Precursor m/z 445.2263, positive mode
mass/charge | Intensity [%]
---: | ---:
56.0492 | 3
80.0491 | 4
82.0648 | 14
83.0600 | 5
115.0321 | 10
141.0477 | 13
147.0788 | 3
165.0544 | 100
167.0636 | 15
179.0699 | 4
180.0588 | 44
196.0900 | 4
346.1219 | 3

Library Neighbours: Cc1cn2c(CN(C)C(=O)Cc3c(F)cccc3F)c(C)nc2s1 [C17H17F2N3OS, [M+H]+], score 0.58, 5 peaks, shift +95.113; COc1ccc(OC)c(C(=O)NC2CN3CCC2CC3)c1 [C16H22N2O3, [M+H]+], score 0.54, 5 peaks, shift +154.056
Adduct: [M+H]+
Formula: C23H32N4O3S
Fragments: 180.0588 C8H10N3S+; 167.0636 C8H11N2S+; 165.0544 C9H9O3+; 141.0477 C6H9N2S+; 82.0648 C5H8N+
Name: 1-(2,4-DIMETHOXYBENZOYL)-4-{4-[(4-METHYLPIPERIDIN-1-YL)METHYL]-1,3-THIAZOL-2-YL}PIPERAZINE
Smiles: COc1ccc(C(=O)N2CCN(c3nc(CN4CCC(C)CC4)cs3)CC2)c(OC)c1
Instrument: Orbitrap ID-X
Collision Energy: NCE 60
